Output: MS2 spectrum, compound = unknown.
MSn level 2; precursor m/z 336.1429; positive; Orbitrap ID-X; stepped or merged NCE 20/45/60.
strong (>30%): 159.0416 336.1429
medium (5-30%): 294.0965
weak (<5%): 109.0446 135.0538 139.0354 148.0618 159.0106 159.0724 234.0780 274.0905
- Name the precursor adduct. [M+H]+
- Name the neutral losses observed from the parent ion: C3H6 (propene) to 294.0965
- What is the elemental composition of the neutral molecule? C16H16F3N5
- Predicted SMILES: CC(C)n1cnc2c(NCc3cccc(C(F)(F)F)c3)ncnc21
- Identify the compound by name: Longdaysin
